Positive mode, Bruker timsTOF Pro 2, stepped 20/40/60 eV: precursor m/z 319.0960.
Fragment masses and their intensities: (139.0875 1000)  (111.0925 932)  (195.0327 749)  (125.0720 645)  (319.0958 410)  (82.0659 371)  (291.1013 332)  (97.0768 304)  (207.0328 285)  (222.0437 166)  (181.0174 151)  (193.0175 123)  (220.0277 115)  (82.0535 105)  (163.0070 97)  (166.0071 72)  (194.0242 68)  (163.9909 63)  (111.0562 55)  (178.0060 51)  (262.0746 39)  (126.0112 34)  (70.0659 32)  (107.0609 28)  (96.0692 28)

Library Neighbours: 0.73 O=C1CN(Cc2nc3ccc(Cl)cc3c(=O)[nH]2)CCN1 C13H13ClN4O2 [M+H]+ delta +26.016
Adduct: [M+H]+
Candidate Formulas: C12H15F5O4 (-1.0 ppm), C15H15ClN4O2 (+1.2 ppm), C11H21F2O4PS (+6.6 ppm); 76 CHNOPSFCl formulas within 10 ppm
Formula: C15H15ClN4O2
Groups: lactam; tertiary amine; benzene ring; piperazine; pyrimidine; aryl chloride
Smiles: O=C1CN(Cc2nc3ccc(Cl)cc3c(=O)[nH]2)CC2(CC2)N1
Name: 6-chloro-2-({5-oxo-4,7-diazaspiro[2.5]octan-7-yl}methyl)-3,4-dihydroquinazolin-4-one
